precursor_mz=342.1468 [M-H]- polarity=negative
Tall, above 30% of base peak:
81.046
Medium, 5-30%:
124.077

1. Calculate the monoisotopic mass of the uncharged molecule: 343.1532
2. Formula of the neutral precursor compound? C18H21N3O4
3. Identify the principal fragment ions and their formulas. 124.077 C7H10NO-; 81.046 C4H5N2-
4. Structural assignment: Cc1cc(C(=O)Nc2cccc(CC(=O)O)c2)n(C2CCOCC2)n1
5. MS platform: Bruker timsTOF Pro 2
6. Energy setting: 60 eV
7. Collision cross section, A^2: 189.2
